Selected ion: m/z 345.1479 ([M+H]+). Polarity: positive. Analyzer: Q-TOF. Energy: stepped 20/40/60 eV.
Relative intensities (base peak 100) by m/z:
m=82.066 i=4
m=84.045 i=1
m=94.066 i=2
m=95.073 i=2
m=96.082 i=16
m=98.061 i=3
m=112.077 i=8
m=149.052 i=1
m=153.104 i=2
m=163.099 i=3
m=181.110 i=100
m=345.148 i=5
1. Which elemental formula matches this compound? C16H17FN6O2
2. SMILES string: OC1(Cn2ccnn2)CCN(Cc2nc(-c3ccc(F)cc3)no2)C1
3. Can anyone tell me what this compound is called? 1-{[3-(4-fluorophenyl)-1,2,4-oxadiazol-5-yl]methyl}-3-[(1H-1,2,3-triazol-1-yl)methyl]pyrrolidin-3-ol
